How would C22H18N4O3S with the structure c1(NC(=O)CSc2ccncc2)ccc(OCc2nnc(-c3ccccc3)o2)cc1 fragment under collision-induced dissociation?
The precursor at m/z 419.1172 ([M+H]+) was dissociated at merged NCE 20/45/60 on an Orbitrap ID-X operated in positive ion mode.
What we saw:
INTENSE, above 30% of base peak: 419.1167 [C22H19N4O3S+]; 105.0332 [C7H5O+]
MODERATE, 5-30%: 112.0212 [C5H6NS+]; 103.0539; 109.0519; 260.0614 [C13H12N2O2S+]; 111.0134 [C5H5NS+]; 160.0629 [C9H8N2O+]; 149.0230; 71.0851; 124.0213 [C6H6NS+]; 85.1007; 57.0696; 152.0162 [C7H6NOS+]; 125.0291 [C6H7NS+]
FAINT, below 5%: 159.0549; 95.0488 [C6H7O+]; 108.0440 [C6H6NO+]; 127.1475; 126.0372 [C6H8NS+]
